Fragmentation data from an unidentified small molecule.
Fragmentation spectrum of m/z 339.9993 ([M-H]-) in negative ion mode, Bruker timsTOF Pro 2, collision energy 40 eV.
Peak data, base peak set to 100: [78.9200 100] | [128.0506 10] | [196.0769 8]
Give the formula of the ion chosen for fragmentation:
C14H12BrFNO3-
Diagnostic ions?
78.9200 = bromide
Which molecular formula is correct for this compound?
C14H13BrFNO3
Structure, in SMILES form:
O=C(O)C1CC1C(=O)N1CCc2c(ccc(Br)c2F)C1
